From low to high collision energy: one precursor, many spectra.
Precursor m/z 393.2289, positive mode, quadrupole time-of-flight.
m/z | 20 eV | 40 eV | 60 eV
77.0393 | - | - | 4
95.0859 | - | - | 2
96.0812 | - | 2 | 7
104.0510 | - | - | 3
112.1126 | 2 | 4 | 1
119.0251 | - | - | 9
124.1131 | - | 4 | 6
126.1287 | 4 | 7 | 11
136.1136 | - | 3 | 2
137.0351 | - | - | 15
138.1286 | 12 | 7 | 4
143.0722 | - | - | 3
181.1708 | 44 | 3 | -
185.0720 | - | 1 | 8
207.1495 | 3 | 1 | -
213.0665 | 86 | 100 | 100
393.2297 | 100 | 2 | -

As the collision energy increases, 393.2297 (C23H29N4O2+) gives way to 213.0665 (C12H9N2O2+) as the dominant ion.
Identify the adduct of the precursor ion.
[M+H]+
What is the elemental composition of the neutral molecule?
C23H28N4O2
Please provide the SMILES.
O=C(Nc1ccnc(Oc2ccccc2)c1)N1CCC2C(CCCN2C2CC2)C1
